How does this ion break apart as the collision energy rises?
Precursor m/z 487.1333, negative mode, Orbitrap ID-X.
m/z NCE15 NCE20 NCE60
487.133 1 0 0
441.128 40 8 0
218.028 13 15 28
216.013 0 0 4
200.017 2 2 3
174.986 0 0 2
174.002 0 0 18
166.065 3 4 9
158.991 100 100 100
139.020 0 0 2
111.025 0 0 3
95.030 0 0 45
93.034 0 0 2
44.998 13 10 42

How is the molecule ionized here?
[M+HCOO]-
Molecular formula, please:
C23H23FN2O4S
Report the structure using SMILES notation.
O=S(=O)(c1ccc(F)cc1)N(CCO)CC(O)Cn1c2ccccc2c2ccccc21
